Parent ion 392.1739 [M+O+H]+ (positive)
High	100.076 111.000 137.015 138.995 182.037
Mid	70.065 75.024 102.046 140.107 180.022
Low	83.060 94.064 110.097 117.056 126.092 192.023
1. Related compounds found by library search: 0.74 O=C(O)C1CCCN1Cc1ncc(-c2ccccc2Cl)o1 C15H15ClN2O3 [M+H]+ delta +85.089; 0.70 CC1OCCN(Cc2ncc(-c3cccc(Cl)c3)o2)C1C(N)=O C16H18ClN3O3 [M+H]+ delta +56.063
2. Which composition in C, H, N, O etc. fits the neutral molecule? C20H26ClN3O2
3. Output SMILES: c1c(Cl)cccc1-c1nc(CN2CCCC(CN3CCOCC3)C2)co1
4. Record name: 4-[(1-{[2-(3-chlorophenyl)-1,3-oxazol-4-yl]methyl}piperidin-3-yl)methyl]morpholine
5. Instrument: Bruker timsTOF Pro 2
6. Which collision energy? 60 eV
7. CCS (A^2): 192.3
